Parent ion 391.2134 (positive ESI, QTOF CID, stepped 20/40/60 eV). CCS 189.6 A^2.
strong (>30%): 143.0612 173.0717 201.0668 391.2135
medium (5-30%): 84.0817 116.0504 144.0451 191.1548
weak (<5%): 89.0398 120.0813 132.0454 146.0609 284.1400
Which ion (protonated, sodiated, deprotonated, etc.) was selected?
[M+H]+
Calc. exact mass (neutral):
390.2056
Composition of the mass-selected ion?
C23H27N4O2+
Interpreted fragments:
201.0668 C11H9N2O2+, 191.1548 C12H19N2+, 173.0717 C10H9N2O+, 144.0451 C9H6NO+, 143.0612 C9H7N2+, 116.0504 C8H6N+, 84.0817 C5H10N+
What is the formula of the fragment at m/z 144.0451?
C9H6NO+
Which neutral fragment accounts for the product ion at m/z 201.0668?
C12H18N2
Diagnostic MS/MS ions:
84.0817 = tetrahydropyridinium (piperidine type)
Which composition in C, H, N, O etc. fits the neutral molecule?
C23H26N4O2
Degrees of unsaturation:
13
What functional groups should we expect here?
amide; aniline nitrogen; benzene ring; piperidine; pyrimidine
Structure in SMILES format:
Cc1ccccc1NC1CCN(C(=O)Cn2cnc3c(C)cccc3c2=O)CC1
